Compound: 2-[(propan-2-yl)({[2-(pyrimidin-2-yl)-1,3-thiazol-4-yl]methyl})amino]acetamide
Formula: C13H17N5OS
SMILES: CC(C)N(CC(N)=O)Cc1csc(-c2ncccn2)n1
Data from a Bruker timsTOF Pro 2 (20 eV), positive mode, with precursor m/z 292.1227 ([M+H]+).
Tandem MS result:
strong (>30%): 176.028 [C8H6N3S+] 247.102 [C12H15N4S+]
medium (5-30%): 205.055 [C9H9N4S+] 249.100 250.076 [C10H12N5OS+] 292.123 [C13H18N5OS+]
weak (<5%): 178.024 207.051
Ion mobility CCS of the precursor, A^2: 163.9
